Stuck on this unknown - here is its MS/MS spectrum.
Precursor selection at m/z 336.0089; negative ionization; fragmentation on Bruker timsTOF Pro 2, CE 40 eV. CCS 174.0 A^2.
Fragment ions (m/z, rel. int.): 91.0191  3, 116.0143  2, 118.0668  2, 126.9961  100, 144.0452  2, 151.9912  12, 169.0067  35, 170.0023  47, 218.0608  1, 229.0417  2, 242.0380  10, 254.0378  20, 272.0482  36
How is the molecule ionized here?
[M-H]-
Determine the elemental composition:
C15H12ClNO4S
Structure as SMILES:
c1(Cl)ccc(O)c(C(=O)NC2CS(=O)(=O)c3ccccc32)c1
